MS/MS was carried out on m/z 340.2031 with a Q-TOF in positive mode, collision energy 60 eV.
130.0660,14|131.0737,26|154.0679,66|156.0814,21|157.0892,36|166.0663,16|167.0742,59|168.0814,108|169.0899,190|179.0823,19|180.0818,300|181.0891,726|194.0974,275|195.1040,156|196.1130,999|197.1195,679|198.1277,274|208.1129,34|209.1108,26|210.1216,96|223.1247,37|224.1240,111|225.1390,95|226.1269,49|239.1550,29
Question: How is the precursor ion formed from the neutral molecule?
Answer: [M+H]+
Question: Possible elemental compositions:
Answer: C18H30NO3P (-1.5 ppm), C20H25N3O2 (+3.4 ppm), C12H30ClN7S (-4.0 ppm), C17H29ClF3N (+5.2 ppm), C13H30FN5S2 (+9.3 ppm); 28 CHNOPSFCl formulas within 10 ppm
Question: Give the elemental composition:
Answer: C20H25N3O2
Question: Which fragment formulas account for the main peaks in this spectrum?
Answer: 197.1195 C14H15N+; 196.1130 C14H14N+; 194.0974 C14H12N+; 181.0891 C13H11N+; 180.0818 C13H10N+
Question: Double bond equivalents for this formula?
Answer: 10
Question: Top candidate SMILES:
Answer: Cc1ccc2nc3c(c(C(=O)N(C)CC(=O)N(C)C)c2c1)CCCC3
Question: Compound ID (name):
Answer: N,N-dimethyl-2-[N-methyl-1-(7-methyl-1,2,3,4-tetrahydroacridin-9-yl)formamido]acetamide
